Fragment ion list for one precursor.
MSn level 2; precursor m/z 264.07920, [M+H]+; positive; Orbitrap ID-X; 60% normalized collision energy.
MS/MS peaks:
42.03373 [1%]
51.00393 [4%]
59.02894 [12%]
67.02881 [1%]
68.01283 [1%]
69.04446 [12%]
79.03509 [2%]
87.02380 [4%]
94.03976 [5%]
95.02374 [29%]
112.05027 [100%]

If [M+H]+ is correct, the neutral compound is 264.07920 - 1.0073 = 263.0719 Da.
Entry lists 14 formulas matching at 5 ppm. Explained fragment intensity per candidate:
C9H11F2N3O4 +0.6 ppm, 100%
C12H13N3O2S -3.5 ppm, 87%
C10H7F2N7 -4.5 ppm, 22%
C12H10FN3O3 +5.0 ppm, 97%
C9H11F2N3O4 accounts for m/z 51.00393 as CHF2+, something the runner-up C12H10FN3O3 cannot do.
With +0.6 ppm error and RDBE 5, C9H11F2N3O4 fits the fragments better than the alternatives.
MS2 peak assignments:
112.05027 C4H6N3O+, loss of C5H6F2O3
95.02374 C4H3N2O+, loss of C5H9F2NO3
94.03976 C4H4N3+, loss of C5H8F2O4
87.02380 C4H4FO+, loss of C5H8FN3O3
69.04446 C3H5N2+, loss of C6H7F2NO4
59.02894 C3H4F+, loss of C6H8FN3O4
51.00393 CHF2+, loss of C8H11N3O4
Answer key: gemcitabine (C9H11F2N3O4); SMILES c1cc(N)nc(=O)n1C1OC(CO)C(O)C1(F)F
Q: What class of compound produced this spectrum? Pyrimidine 2-deoxyribonucleosides
Q: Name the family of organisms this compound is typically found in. Trichocomaceae
